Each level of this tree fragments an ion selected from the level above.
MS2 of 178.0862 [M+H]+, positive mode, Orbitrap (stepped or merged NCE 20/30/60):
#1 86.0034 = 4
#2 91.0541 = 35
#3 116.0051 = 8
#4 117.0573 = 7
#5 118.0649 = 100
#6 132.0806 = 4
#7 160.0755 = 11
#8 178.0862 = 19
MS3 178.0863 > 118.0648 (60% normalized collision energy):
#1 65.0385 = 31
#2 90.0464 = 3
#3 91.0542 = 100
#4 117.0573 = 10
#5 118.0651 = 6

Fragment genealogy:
C10H12NO2+ -(C2H4O2)-> C8H8N+
Deduce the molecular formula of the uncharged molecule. C10H11NO2
Predicted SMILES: O=C(O)CC1CNc2ccccc21
